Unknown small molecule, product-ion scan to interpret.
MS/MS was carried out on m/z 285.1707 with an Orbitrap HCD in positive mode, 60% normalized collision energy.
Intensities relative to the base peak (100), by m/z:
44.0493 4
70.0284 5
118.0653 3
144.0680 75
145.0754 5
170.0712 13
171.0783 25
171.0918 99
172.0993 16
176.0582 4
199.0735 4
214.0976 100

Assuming [M+H]+, what neutral mass results? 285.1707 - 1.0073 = 284.1634 Da.
Note: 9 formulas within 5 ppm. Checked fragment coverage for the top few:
C16H20N4O -1.0 ppm, 99%
C8H24N6O3S +1.3 ppm, 41%
C8H22ClFN8 -2.0 ppm, 29%
C11H20F4N4 +3.6 ppm, 8%
C9H17FN10 +4.4 ppm, 68%
Discriminating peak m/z 214.0976: C16H20N4O explains as C12H12N3O+; C9H17FN10 has no candidate.
Formula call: C16H20N4O | -1.0 ppm | RDBE 9
With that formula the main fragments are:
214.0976 C12H12N3O+, loss of pyrrolidine (C4H9N)
172.0993 C11H12N2+, loss of C5H9N2O
171.0918 C11H11N2+, loss of C5H10N2O
171.0783 C10H9N3+, loss of C6H12NO
170.0712 C10H8N3+, loss of C6H13NO
144.0680 C9H8N2+, loss of C7H13N2O
70.0284 C3H4NO+, loss of C13H17N3
Fragment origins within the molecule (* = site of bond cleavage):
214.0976 *C(=O)NC(C)c1ccc(-n2ccnc2)cc1
172.0993 *C(C)c1ccc(-n2ccnc2)cc1
171.0918 *C(C)c1ccc(-n2ccnc2)cc1
171.0783 *NC(*)c1ccc(-n2ccnc2)cc1
Output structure CC(NC(=O)N1CCCC1)c1ccc(-n2ccnc2)cc1, formula C16H20N4O.
